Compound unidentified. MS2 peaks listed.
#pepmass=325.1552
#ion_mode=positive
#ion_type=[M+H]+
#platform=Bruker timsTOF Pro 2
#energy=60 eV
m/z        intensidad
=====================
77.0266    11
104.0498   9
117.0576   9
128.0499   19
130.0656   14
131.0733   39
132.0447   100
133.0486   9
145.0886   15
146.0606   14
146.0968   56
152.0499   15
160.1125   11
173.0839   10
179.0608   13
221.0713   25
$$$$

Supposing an [M+H]+ ion, M works out to 325.1552 - 1.0073 = 324.1479 Da.
Filtering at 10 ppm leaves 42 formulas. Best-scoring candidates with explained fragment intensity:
C12H20N8OS -0.5 ppm, 83%
C19H20N2O3 +1.6 ppm, 98%
C16H21FN2O4 -1.9 ppm, 83%
C13H21N6O2P +4.8 ppm, 90%
C12H17FN8O2 +6.4 ppm, 90%
Note: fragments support C19H20N2O3 best. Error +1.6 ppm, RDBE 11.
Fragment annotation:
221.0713 C14H9N2O+, loss of C5H12O2
152.0499 C11H6N+, loss of C8H15NO3
146.0968 C10H12N+, loss of C9H9NO3
146.0606 C9H8NO+, loss of C10H13NO2
145.0886 C10H11N+, loss of C9H10NO3
132.0447 C8H6NO+, loss of C11H15NO2
128.0499 C9H6N+, loss of C10H15NO3
These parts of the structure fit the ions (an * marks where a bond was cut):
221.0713 *c1ccc(C(=O)N2CC(*)c3ccccc32)cn1
146.0606 *C(=O)N1CC(*)c2ccccc21
These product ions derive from COC(=O)c1ccc(C(=O)N2CC(C(C)C)c3ccccc32)cn1, molecular formula C19H20N2O3.
Be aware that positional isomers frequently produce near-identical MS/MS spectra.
